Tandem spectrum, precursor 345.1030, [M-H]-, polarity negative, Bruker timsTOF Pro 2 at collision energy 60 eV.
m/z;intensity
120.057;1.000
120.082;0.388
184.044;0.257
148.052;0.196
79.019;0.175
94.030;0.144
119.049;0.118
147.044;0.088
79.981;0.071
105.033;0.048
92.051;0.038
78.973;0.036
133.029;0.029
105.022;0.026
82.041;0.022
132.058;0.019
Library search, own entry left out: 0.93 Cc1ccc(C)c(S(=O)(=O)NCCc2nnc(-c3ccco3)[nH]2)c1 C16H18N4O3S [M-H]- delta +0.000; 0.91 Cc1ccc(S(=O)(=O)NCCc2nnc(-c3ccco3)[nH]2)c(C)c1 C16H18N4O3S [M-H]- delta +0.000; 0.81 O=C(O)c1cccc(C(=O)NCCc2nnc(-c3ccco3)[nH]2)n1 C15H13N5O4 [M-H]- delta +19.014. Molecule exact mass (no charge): 346.1100. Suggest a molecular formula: C16H18N4O3S. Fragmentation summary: 184.044 C8H10NO2S-, 148.052 C7H6N3O-, 120.057 C6H6N3-, 79.981 H2NO2S-, 78.973 HNO2S-. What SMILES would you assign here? Cc1ccc(S(=O)(=O)NCCc2nnc(-c3ccco3)[nH]2)cc1C.
